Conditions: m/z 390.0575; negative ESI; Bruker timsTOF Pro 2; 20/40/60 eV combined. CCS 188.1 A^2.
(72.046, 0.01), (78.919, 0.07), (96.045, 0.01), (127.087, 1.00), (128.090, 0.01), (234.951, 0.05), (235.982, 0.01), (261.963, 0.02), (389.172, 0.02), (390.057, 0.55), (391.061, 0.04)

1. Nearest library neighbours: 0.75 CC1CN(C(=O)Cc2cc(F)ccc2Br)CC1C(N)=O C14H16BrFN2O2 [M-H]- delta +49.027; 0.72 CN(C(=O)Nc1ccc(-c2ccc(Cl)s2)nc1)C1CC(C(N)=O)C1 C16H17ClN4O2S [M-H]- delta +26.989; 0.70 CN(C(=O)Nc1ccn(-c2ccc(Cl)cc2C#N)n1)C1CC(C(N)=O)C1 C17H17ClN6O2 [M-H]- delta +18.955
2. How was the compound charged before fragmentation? [M-H]-
3. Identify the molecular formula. C16H18BrN5O2
4. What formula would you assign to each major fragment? 127.087 C6H11N2O-, 78.919 Br-
5. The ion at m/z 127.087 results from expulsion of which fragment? C10H6BrN3O
6. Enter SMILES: CN(C(=O)Nc1cnn(-c2ccccc2Br)c1)C1CC(C(N)=O)C1
7. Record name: (1s,3s)-3-({[1-(2-bromophenyl)-1H-pyrazol-4-yl]carbamoyl}(methyl)amino)cyclobutane-1-carboxamide
